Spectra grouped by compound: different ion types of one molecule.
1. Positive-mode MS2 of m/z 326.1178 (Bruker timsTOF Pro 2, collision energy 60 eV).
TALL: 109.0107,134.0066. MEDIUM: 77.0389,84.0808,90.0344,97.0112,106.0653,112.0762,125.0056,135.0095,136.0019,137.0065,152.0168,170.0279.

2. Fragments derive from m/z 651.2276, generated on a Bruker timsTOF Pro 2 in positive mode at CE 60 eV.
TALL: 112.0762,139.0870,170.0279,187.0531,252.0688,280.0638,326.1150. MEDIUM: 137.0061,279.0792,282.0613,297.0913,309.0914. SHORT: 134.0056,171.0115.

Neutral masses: 325.1105 from 326.1178 as [M+H]+; 325.1102 from 651.2276 as [2M+H]+.
- what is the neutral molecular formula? C14H19N3O4S
- Exercise: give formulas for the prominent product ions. from the [2M+H]+ precursor, 280.0638 C13H14NO4S+; 187.0531 C7H11N2O2S+; 170.0279 C7H8NO2S+; 139.0870 C7H11N2O+; 112.0762 C6H10NO+
- Elucidated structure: CC1(C(=O)NCc2ccccc2S(N)(=O)=O)CCC(=O)NC1
